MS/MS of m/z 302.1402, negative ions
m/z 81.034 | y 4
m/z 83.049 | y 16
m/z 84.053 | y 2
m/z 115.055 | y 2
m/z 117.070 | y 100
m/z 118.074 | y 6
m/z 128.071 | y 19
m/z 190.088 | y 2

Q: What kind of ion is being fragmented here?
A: [M-H]-
Q: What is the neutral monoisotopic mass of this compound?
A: 303.1471
Q: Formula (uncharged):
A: C17H21NO4
Q: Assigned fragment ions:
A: 128.071 C6H10NO2-; 117.070 C9H9-; 83.049 C5H7O-; 81.034 C5H5O-
Q: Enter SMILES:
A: O=C(O)C1CN(C(=O)C2(O)CCCC2)CC1c1ccccc1
Q: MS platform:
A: Bruker timsTOF Pro 2
Q: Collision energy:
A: 40 eV
Q: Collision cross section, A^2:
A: 174.7
